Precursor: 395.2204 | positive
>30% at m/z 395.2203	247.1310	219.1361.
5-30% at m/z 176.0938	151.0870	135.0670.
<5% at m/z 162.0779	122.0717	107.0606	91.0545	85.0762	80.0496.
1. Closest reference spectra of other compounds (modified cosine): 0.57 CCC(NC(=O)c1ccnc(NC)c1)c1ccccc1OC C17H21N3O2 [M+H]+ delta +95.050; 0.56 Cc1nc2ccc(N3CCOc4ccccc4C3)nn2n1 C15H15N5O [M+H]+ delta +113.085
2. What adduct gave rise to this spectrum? [M+H]+
3. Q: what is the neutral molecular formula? C21H26N6O2
4. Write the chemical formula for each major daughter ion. 247.1310 C11H15N6O+, 219.1361 C10H15N6+, 176.0938 C8H10N5+
5. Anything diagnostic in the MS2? 91.0545 = benzyl/tropylium
6. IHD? 12
7. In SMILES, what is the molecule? Cc1nnc2ccc(N3CCN(C(=O)C(C)(O)CCc4ccccc4)CC3)nn12
8. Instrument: Bruker timsTOF Pro 2
9. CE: stepped 20/40/60 eV
10. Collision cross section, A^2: 187.5
